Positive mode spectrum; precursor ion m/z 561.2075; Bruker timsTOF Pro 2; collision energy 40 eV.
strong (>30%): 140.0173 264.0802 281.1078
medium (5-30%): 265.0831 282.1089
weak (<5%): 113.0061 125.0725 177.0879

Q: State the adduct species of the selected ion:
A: [2M+H]+
Q: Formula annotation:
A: C12H16N4O2S
Q: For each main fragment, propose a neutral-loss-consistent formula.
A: 264.0802 C12H14N3O2S+; 140.0173 C6H6NOS+
Q: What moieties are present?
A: amide, thiophene
Q: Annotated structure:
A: CC(C)(C)c1nnc(NCc2cc(C(N)=O)cs2)o1
